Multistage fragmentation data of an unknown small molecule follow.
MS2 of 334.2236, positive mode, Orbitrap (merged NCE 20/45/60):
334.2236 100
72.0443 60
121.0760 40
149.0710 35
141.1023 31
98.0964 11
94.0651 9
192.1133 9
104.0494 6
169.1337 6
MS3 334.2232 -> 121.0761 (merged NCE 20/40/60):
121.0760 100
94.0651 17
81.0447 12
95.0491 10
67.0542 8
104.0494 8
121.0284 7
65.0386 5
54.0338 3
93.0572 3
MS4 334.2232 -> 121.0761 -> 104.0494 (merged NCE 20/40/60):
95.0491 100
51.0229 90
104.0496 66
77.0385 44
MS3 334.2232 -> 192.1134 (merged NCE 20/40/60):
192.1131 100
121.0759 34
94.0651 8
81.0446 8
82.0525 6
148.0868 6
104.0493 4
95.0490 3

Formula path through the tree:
C17H28N5O2+ -(C10H19N3O2)-> C7H9N2+ -(H3N)-> C7H6N+
C17H28N5O2+ -(C7H14N2O)-> C10H14N3O+
Which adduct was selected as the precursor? [M+H]+
Molecular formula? C17H27N5O2
What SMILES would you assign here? CN(C)C(=O)N1CCN(C(=O)C2CCn3cncc3C2)C(C)(C)C1
Compound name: 4-{5H,6H,7H,8H-imidazo[1,5-a]pyridine-7-carbonyl}-N,N,3,3-tetramethylpiperazine-1-carboxamide
